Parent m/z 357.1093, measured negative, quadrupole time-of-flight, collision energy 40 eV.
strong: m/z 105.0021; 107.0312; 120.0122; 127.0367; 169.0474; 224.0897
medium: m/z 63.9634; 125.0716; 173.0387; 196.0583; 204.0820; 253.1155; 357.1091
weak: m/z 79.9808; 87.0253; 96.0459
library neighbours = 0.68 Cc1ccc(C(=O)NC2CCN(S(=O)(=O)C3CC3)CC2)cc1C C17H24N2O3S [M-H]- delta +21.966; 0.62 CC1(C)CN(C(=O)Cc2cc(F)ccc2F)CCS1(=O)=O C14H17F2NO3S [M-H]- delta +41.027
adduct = [M-H]-
formula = C16H20F2N2O3S
precursor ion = C16H19F2N2O3S-
fragments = 253.1155 C13H15F2N2O-; 224.0897 C12H12F2NO-; 196.0583 C10H8F2NO-; 173.0387 C6H9N2O2S-; 169.0474 C9H7F2O-; 127.0367 C7H5F2-; 120.0122 C3H6NO2S-; 105.0021 C3H5O2S-
name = N-[1-(cyclopropanesulfonyl)piperidin-4-yl]-4-(difluoromethyl)benzamide
smiles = O=S(=O)(C1CC1)N1CCC(NC(=O)c2ccc(C(F)F)cc2)CC1
